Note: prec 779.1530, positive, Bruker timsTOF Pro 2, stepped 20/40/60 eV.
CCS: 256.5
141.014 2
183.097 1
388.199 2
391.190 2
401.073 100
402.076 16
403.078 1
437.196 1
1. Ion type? [2M+Na]+
2. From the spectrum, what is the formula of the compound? C18H13F3N2O4
